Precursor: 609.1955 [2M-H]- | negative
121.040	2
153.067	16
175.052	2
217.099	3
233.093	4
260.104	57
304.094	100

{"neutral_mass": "305.1012", "formula": "C14H15N3O5", "groups": "carboxylic acid; amide; imide; pyridine", "smiles": "CC(C)N1C(=O)CC(NC(=O)c2ccc(C(=O)O)nc2)C1=O", "name": "5-{[2,5-dioxo-1-(propan-2-yl)pyrrolidin-3-yl]carbamoyl}pyridine-2-carboxylic acid", "instrument": "Bruker timsTOF Pro 2", "collision_energy": "stepped 20/40/60 eV", "ccs": "247.8"}
